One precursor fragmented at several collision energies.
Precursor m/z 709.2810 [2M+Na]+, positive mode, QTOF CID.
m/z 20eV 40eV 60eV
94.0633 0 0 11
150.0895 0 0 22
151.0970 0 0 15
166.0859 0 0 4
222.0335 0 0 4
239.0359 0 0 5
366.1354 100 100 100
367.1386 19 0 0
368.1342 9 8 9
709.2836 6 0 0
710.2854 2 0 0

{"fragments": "366.1354 C16H25NNaO5S+, 150.0895 C7H13NNaO+, 94.0633 C4H9NNa+", "formula": "C16H25NO5S", "smiles": "CCN(CC)C(=O)C(C)S(=O)(=O)c1cc(OC)c(OC)cc1C"}
